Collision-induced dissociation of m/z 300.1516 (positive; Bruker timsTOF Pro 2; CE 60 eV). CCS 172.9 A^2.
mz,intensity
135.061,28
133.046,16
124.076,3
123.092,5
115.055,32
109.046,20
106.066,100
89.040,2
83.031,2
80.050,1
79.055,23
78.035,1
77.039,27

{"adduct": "[M+H]+", "neutral_mass": "299.1434", "fragments": "135.061 C9H8F+; 133.046 C9H6F+; 109.046 C7H6F+", "formula": "C17H18FN3O", "smiles": "Cc1ccnc(CNC(=O)NC2CCc3ccc(F)cc32)c1"}
